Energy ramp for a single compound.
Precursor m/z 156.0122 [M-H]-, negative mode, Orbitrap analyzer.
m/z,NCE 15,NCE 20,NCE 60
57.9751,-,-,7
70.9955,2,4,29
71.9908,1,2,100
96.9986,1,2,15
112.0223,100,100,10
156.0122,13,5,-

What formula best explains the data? C6H7NO2S. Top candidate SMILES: O=C(O)c1c(C)nsc1C. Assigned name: dimethyl-1,2-thiazole-4-carboxylic acid.
